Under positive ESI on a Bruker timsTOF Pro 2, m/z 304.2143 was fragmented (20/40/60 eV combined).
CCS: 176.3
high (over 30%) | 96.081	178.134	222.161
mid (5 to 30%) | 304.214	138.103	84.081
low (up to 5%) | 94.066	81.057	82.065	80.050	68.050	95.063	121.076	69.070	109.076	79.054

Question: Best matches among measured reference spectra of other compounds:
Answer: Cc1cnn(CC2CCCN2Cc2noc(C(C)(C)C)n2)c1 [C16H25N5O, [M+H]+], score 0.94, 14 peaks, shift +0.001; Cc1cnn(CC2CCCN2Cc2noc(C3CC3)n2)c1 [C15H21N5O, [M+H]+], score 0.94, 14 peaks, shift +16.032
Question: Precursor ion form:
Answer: [M+H]+
Question: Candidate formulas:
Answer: C14H30N3O2P (-1.8 ppm), C16H25N5O (+3.7 ppm), C15H29NO5 (+8.1 ppm); 8 CHNOPSFCl formulas within 10 ppm
Question: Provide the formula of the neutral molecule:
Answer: C16H25N5O
Question: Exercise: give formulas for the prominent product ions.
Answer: 222.161 C12H20N3O+, 178.134 C10H16N3+, 138.103 C7H12N3+, 96.081 C6H10N+, 84.081 C5H10N+
Question: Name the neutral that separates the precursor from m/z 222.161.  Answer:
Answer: C4H6N2
Question: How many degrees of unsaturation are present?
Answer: 7
Question: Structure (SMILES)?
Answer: Cc1cnn(CC2CCCN2Cc2noc(CC(C)C)n2)c1
